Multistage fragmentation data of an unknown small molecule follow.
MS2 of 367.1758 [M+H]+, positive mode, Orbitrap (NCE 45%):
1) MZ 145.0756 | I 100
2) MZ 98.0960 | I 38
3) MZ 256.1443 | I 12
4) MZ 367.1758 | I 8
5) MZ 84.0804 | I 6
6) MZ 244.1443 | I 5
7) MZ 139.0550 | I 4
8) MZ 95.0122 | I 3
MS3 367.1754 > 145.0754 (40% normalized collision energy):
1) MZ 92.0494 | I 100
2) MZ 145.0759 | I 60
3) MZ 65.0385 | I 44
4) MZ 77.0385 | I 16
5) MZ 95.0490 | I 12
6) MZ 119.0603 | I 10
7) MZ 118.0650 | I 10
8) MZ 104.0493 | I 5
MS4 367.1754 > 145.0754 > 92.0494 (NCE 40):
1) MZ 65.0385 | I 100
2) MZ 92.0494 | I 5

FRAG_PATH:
C20H23N4O3+ -(C11H14N2O3)-> C9H9N2+ -(C3H3N)-> C6H6N+
FORMULA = C20H22N4O3
SMILES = N1(C(=O)Cn2c(CNC(=O)c3ccco3)nc3ccccc32)CCCCC1
